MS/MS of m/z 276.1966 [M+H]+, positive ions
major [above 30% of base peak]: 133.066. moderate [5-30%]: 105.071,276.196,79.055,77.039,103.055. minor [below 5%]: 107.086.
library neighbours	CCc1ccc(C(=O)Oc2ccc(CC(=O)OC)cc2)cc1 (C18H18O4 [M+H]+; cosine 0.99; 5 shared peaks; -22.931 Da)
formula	C17H25NO2
fragments	133.066 C9H9O+, 105.071 C8H9+, 103.055 C8H7+, 79.055 C6H7+, 77.039 C6H5+
diagnostic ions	77.039 = phenyl
smiles	Cc1ccc(C(=O)NC(C)CCC2CCCO2)c(C)c1
instrument	Bruker timsTOF Pro 2
collision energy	20/40/60 eV combined
